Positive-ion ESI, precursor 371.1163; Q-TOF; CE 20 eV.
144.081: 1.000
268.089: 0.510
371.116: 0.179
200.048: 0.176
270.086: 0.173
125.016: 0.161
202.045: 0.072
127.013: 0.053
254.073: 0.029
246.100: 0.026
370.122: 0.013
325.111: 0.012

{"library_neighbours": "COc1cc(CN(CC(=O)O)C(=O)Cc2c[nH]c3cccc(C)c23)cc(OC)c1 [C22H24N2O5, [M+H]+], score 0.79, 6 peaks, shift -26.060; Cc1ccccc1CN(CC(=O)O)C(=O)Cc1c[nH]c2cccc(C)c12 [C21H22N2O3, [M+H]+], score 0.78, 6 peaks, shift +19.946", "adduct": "[M+H]+", "formula": "C20H19ClN2O3", "fragments": "200.048 C9H11ClNO2+, 144.081 C10H10N+, 125.016 C7H6Cl+", "rdbe": "12", "smiles": "c1cc(CN(CC(=O)O)C(=O)Cc2c[nH]c3cccc(C)c23)ccc1Cl", "name": "2-{N-[(4-chlorophenyl)methyl]-2-(4-methyl-1H-indol-3-yl)acetamido}acetic acid"}
